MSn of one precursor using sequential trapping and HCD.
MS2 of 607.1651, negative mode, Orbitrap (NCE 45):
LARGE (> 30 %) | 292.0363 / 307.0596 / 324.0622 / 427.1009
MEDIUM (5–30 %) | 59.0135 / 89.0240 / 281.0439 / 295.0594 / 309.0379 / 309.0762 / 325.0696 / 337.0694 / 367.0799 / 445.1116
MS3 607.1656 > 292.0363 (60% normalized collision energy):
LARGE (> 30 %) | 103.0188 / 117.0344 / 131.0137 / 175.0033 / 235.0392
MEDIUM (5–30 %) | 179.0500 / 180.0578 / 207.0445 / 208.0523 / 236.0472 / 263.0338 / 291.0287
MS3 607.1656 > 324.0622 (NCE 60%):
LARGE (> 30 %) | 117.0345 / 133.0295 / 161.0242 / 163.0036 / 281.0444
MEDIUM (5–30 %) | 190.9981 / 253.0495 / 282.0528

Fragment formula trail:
C28H31O15- -(C11H23O10)-> C17H8O5-
C28H31O15- -(C10H19O9)-> C18H12O6-
Which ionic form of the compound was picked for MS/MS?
[M-H]-
What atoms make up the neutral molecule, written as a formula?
C28H32O15
Natural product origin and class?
Shikimates and Phenylpropanoids > Flavonoids > Flavones
Please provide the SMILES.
O1C(CO)C(O)C(O)C(O)C1OC1C(c2c(OC)cc3oc(-c4ccc(O)cc4)cc(=O)c3c2O)OC(CO)C(O)C1O
What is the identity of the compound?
Spinosin
